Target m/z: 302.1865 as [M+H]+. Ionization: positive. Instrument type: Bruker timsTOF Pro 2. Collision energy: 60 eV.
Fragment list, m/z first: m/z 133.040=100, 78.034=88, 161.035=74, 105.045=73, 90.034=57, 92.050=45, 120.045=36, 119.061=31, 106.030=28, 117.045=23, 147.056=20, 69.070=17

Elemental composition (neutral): C17H23N3O2. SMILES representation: Cc1cc(C(=O)NC2CCCCCCC2)c2c(C)noc2n1.
